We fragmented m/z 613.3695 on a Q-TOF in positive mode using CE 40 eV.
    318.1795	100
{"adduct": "[2M+Na]+", "formula": "C15H25N3O3"}
